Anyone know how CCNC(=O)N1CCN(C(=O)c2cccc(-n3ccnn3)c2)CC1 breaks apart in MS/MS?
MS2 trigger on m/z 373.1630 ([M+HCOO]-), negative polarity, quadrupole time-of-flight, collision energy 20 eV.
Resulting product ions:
172.066 (2)
228.115 (71) C13H14N3O-
256.121 (100) C13H14N5O-
299.151 (26)
327.158 (16) C16H19N6O2-
373.169 (3)
CCS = 187.8
